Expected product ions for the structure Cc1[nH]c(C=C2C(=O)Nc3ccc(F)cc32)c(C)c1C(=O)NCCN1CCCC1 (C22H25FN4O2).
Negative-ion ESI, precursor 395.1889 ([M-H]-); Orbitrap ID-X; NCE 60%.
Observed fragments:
BEGIN PEAKS
41.9980(50) "CNO-"
94.0656(9) "C6H8N-"
149.0275(12)
212.0746(8) "C13H9FN2-"
227.0981(11) "C14H12FN2-"
254.0854(10)
255.0931(100)
296.0833(14)
END PEAKS
